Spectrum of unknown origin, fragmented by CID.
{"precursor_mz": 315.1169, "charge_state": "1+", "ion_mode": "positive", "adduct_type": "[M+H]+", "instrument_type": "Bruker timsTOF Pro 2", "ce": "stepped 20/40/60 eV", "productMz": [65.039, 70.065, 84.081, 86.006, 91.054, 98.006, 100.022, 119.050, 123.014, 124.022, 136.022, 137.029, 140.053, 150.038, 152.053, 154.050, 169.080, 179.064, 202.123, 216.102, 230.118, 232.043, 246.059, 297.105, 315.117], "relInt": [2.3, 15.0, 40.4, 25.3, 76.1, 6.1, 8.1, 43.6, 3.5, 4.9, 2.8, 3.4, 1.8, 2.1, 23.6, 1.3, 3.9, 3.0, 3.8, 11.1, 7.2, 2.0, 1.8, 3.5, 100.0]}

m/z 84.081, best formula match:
C5H10N+
Formula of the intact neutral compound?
C17H18N2O2S
Double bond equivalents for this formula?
10
Assigned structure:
c1cccc2c1OC(C(=O)N1CCCCC1c1nccs1)C2
